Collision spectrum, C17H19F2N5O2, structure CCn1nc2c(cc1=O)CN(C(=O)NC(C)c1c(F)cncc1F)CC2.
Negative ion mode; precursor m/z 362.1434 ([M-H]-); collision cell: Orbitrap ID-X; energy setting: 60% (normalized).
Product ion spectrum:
strong (>30%): 114.016
medium (5-30%): 74.003 94.009
weak (<5%): 41.998 138.036 178.098
